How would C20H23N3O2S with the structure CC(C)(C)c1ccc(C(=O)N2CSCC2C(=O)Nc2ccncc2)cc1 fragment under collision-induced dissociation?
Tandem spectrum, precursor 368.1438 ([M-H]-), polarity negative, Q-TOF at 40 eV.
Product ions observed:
tall (above 30% of base peak): [84.9756, 179.0287, 193.0694, 202.1243, 216.1041, 220.0808, 253.1355]
medium (5-30%): [93.0463, 133.1019, 172.1126, 175.1130]
short (below 5%): [117.0460, 188.1073, 294.1616, 368.1474]
Ion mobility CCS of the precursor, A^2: 194.9
